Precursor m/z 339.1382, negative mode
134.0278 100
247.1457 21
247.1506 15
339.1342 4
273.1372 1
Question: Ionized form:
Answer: [M-H]-
Question: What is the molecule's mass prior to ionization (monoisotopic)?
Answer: 340.1457
Question: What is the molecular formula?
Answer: C16H24N2O4S
Question: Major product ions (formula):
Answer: 247.1457 C14H19N2O2-; 134.0278 C4H8NO2S-
Question: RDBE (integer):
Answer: 6
Question: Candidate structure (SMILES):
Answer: COc1ccc(CC(C)CNC(=O)N2CCS(=O)(=O)CC2)cc1
Question: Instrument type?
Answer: Bruker timsTOF Pro 2
Question: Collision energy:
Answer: 20 eV
Question: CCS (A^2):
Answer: 183.9
